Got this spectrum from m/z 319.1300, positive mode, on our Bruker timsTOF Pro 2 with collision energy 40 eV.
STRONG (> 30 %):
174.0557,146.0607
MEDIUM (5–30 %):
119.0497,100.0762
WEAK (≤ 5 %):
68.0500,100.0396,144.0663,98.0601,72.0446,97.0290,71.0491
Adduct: [M+H]+
Formula: C16H18N2O5
Smiles: COc1ccc2[nH]c(C(=O)N3CCC(OC)(C(=O)O)C3)cc2c1
